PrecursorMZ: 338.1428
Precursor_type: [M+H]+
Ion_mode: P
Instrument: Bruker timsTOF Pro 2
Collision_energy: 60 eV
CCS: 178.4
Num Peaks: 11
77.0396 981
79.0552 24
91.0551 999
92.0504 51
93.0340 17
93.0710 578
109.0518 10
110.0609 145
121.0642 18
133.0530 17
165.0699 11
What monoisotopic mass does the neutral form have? 337.1348. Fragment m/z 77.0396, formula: C6H5+. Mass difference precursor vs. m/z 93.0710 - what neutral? C10H15NO4S. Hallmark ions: 77.0396 = phenyl. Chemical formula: C17H23NO4S. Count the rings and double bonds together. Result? 7. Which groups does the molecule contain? amide; benzene ring. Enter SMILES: C1CS(=O)(=O)CCC12CC2C(=O)Nc1ccccc1OCCC.
